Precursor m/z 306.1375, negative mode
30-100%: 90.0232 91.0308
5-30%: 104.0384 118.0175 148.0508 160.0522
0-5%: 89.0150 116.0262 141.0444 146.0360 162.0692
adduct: [M-H]-
candidate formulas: C15H22N3O2P (-0.6 ppm), C14H18FN5O2 (+1.1 ppm), C11H22ClF4N3 (+3.1 ppm), C17H17N5O (+4.8 ppm); 24 CHNOPSFCl formulas within 10 ppm
formula: C14H18FN5O2
smiles: CN(CC1CC(F)CN1CC(N)=O)C(=O)c1cc(C#N)c[nH]1
instrument: Bruker timsTOF Pro 2
collision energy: 60 eV
ccs: 168.4
